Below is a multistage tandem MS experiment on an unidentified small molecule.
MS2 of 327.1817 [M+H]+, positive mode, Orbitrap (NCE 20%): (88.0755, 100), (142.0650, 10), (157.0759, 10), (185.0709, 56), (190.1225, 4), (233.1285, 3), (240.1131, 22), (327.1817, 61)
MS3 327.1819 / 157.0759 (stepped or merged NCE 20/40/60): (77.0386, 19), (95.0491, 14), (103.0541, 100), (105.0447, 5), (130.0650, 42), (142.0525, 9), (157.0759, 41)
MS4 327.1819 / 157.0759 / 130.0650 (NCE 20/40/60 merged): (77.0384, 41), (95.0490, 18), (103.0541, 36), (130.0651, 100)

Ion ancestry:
C18H23N4O2+, minus C8H14N2O2 gives C10H9N2+, minus CHN gives C9H8N+
Formula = C18H22N4O2
Name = 2-ethyl-5-{[2-(morpholin-4-yl)-2-phenylethyl]amino}-1,3-oxazole-4-carbonitrile
Smiles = CCc1nc(C#N)c(NCC(c2ccccc2)N2CCOCC2)o1
